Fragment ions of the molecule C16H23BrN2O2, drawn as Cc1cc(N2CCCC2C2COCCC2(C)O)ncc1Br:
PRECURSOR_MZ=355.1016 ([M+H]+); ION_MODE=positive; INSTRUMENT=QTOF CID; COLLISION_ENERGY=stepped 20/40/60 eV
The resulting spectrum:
<5%	145.0764 [C9H9N2+]
5-30%	169.9604 [C6H5BrN+] 198.9869 [C7H8BrN2+] 223.9942 [C9H9BrN2+] 337.0913 [C16H22BrN2O+]
>30%	239.0187 [C10H12BrN2+] 355.1023 [C16H24BrN2O2+]
